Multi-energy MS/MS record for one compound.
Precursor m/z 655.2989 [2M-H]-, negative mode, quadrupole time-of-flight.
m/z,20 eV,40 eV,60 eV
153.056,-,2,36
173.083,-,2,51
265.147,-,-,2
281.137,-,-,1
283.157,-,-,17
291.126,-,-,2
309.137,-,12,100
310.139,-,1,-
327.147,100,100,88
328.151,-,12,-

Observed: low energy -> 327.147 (C17H19N4O3-) base peak; high energy -> 309.137 (C17H17N4O2-) base peak.
1. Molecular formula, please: C17H20N4O3
2. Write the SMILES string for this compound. C1CC(C(=O)Nc2cccc(-c3n[nH]c(C)n3)c2)CCC1C(=O)O
